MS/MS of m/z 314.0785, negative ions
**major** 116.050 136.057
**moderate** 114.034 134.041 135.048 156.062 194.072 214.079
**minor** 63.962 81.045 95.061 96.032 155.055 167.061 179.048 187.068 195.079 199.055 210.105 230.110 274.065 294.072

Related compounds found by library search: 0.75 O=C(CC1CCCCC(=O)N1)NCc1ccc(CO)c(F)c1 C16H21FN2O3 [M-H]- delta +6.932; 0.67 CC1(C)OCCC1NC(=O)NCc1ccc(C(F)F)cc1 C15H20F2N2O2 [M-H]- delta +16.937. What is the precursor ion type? [M-H]-. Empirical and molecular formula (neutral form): C13H15F2N3O2S. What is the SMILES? Cc1cnn(C)c1S(=O)(=O)Nc1cccc(C(C)(F)F)c1. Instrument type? Bruker timsTOF Pro 2. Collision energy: 60 eV. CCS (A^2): 177.2.
